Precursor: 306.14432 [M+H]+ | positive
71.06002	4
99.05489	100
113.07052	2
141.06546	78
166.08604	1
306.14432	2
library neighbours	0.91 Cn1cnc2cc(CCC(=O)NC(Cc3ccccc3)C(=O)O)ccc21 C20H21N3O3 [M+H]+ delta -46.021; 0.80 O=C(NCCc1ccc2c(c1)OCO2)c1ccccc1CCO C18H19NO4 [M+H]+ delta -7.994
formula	C15H19N3O4
fragments	141.06546 C6H9N2O2+, 99.05489 C4H7N2O+, 71.06002 C3H7N2+
smiles	CCOC(=O)c1ccccc1NC(=O)CC1NCCNC1=O
name	Ethyl 2-[[2-(3-oxopiperazin-2-yl)acetyl]amino]benzoate
instrument	Orbitrap ID-X
collision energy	20% (normalized)
